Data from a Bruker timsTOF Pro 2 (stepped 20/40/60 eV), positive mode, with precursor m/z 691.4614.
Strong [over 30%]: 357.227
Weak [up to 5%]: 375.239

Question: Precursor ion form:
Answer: [2M+Na]+
Question: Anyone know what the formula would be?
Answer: C18H30N4O2
